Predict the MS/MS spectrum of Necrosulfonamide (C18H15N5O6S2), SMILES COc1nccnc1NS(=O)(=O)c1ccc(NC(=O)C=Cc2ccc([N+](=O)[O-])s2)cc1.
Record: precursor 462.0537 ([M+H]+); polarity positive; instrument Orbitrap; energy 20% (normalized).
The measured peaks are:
96.0558  2 <C4H6N3+>; 108.0444  3; 125.0583  34 <C5H7N3O+>; 126.0662  36 <C5H8N3O+>; 156.0114  87 <C6H6NO2S+>; 165.9959  3 <C7H4NO2S+>; 181.9909  42 <C7H4NO3S+>; 273.0334  28 <C13H9N2O3S+>; 275.0489  4 <C13H11N2O3S+>; 336.9951  77 <C13H9N2O5S2+>; 355.0055  10; 396.0795  2; 462.0534  100 <C18H16N5O6S2+>
